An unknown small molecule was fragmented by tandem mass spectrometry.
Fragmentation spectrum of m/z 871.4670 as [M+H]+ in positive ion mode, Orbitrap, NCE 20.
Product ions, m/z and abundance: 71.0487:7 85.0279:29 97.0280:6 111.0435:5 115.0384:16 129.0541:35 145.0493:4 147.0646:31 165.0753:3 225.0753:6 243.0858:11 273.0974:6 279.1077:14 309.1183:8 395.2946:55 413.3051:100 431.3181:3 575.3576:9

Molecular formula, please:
C44H70O17
NP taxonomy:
Terpenoids; Steroids; Spirostane steroids
Candidate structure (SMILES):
CC1CCC2(OC1)OC1CC3C4CC=C5CC(OC6OC(CO)C(OC7OC(CO)C(O)C7O)C(O)C6OC6OC(C)C(O)C(O)C6O)CCC5(C)C4CCC3(C)C1(O)C2C
Annotated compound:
PolyphyllinH
